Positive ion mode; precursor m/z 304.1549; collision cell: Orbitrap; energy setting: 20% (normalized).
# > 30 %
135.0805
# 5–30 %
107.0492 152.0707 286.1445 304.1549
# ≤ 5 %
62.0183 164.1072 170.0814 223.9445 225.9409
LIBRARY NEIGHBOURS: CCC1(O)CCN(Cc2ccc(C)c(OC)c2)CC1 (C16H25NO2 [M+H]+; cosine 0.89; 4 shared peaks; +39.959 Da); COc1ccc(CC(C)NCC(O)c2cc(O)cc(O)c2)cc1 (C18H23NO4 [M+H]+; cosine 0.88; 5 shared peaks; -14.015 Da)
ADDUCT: [M+H]+
CANDIDATE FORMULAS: C8H23FN5O4P (+1.5 ppm), C17H21NO4 (+1.9 ppm), C18H17N5 (-2.5 ppm); 11 CHNOPSFCl formulas within 5 ppm
FORMULA: C17H21NO4
SMILES: CC(Cc1ccc(O)cc1)NCC(O)c1cc(O)cc(O)c1
NAME: fenoterol
